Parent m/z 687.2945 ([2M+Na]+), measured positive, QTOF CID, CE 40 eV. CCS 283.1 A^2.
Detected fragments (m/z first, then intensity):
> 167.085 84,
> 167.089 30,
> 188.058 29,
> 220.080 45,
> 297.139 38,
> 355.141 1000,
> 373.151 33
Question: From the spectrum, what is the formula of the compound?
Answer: C21H20N2O2
Question: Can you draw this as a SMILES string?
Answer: Cc1ccnc(NC(=O)COC(c2ccccc2)c2ccccc2)c1
Question: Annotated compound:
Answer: 2-(diphenylmethoxy)-N-(4-methylpyridin-2-yl)acetamide
